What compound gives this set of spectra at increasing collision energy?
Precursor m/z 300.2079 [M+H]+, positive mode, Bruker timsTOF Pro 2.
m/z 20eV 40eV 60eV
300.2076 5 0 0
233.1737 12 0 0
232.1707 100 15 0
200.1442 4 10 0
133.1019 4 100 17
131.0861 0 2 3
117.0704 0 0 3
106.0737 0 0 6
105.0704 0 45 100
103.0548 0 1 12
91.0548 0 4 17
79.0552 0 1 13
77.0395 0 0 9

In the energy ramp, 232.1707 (C15H22NO+) starts as the base peak and 105.0704 (C8H9+) ends as it.
Q: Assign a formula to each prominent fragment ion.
232.1707 C15H22NO+, 200.1442 C14H18N+, 133.1019 C10H13+, 105.0704 C8H9+, 103.0548 C8H7+, 91.0548 C7H7+, 79.0552 C6H7+
Molecular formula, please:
C18H25N3O
Structure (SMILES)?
CCc1ccc(CCN2CC(OC)CC2c2ncc[nH]2)cc1
Name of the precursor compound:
2-[(4R)-1-[2-(4-ethylphenyl)ethyl]-4-methoxypyrrolidin-2-yl]-1H-imidazole
